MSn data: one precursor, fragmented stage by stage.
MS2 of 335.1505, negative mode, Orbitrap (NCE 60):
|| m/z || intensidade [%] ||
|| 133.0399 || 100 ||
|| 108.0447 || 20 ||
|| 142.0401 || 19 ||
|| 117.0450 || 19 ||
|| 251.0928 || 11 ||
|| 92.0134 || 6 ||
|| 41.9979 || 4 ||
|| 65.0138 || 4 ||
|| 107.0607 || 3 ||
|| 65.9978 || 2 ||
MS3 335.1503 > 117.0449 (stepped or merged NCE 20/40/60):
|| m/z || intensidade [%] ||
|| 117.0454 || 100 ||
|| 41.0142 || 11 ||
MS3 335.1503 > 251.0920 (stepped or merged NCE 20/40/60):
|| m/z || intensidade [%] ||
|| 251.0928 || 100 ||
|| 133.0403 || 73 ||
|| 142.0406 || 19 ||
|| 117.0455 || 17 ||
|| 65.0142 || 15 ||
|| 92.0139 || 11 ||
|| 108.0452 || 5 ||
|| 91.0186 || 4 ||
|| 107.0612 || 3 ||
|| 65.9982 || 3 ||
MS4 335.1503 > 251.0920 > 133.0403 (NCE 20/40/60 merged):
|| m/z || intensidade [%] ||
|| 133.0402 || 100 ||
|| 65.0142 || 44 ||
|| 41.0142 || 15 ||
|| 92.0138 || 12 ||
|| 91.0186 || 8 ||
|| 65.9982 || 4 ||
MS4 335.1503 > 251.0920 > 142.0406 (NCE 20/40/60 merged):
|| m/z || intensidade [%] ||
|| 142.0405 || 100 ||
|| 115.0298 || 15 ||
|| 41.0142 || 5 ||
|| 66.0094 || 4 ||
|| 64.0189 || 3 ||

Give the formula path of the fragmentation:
C19H19N4O2- -(C5H8O)-> C14H11N4O- -(C6H7NO)-> C8H4N3-
1. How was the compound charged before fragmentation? [M-H]-
2. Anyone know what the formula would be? C19H20N4O2
3. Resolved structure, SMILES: c1cccc2nc(Nc3cccc(O)c3)nc(NCC3CCCO3)c12
4. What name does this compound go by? GNF-Pf-2034
